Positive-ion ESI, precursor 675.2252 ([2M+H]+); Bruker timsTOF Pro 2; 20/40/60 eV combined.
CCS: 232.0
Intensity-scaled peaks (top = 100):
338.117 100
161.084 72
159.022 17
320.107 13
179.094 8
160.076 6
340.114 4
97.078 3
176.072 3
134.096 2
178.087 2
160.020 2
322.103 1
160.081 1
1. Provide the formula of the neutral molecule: C15H19N3O4S
2. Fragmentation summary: 338.117 C15H20N3O4S+; 320.107 C15H18N3O3S+; 160.076 C10H10NO+; 159.022 C5H7N2O2S+; 97.078 C5H9N2+
3. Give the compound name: 3-[3-(N-methyl-1,5-dimethyl-1H-pyrazole-4-sulfonamido)phenyl]propanoic acid
4. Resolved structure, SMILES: Cc1c(S(=O)(=O)N(C)c2cccc(CCC(=O)O)c2)cnn1C
